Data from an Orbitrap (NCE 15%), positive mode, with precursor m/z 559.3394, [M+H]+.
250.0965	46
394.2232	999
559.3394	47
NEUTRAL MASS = 558.3318
CANDIDATE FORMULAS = C32H42N6O3 (+0.5 ppm), C29H48F2N2O4S (+3.3 ppm), C30H39FN10 (-3.9 ppm), C27H48FN4O5P (-4.5 ppm), C24H49ClF2N6O2S (+4.8 ppm); 106 CHNOPSFCl formulas within 5 ppm
FORMULA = C32H42N6O3
FRAGMENTS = 394.2232 C22H28N5O2+, 250.0965 C15H12N3O+
SMILES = Cc1ccc(CCCO)c(NCc2ccc3nc(NCCCN4CCOCC4)n(Cc4nc(C)ccc4O)c3c2)c1
